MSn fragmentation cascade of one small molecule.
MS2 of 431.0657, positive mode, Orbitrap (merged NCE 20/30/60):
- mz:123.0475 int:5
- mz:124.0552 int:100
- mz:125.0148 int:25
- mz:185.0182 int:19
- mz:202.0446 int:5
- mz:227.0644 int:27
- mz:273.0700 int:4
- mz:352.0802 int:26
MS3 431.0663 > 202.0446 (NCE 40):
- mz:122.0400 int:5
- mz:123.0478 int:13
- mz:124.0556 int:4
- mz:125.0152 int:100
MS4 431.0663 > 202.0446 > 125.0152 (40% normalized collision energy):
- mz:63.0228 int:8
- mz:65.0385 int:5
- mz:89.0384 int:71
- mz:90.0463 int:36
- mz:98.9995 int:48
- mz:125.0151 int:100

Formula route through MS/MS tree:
C18H21ClFN2O3S2+ -(C9H8FNO3S)-> C9H13ClNS+ -(C2H7NS)-> C7H6Cl+
{"adduct": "[M+H]+", "formula": "C18H20ClFN2O3S2", "smiles": "CS(=O)(=O)N(CC(=O)NCCSCc1cccc(Cl)c1)c1ccc(F)cc1"}
